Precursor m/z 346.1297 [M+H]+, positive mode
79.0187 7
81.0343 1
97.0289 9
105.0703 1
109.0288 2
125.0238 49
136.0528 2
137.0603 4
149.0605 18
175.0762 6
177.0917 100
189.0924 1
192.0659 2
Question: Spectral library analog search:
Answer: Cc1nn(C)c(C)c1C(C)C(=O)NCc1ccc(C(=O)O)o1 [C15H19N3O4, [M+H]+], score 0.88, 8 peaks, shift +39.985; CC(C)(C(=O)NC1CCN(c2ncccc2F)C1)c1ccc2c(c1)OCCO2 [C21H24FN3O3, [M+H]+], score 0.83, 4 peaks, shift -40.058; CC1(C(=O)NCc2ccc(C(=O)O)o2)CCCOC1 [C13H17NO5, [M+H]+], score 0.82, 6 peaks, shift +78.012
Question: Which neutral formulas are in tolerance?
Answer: C11H25ClN3O5P (+1.1 ppm), C18H19NO6 (+3.4 ppm), C12H20FN7S2 (+5.4 ppm), C13H23ClF3N3S (-8.4 ppm); 62 CHNOPSFCl formulas within 10 ppm
Question: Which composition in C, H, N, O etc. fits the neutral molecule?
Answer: C18H19NO6
Question: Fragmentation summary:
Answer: 177.0917 C11H13O2+, 149.0605 C9H9O2+, 125.0238 C6H5O3+
Question: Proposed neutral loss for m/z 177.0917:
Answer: C7H7NO4
Question: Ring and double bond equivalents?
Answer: 10
Question: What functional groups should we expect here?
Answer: carboxylic acid; amide; benzene ring; furan
Question: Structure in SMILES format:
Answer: CC(C)(C(=O)NCc1ccc(C(=O)O)o1)c1ccc2c(c1)OCCO2
Question: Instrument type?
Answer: Bruker timsTOF Pro 2
Question: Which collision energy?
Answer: 40 eV
Question: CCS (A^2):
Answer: 182.1
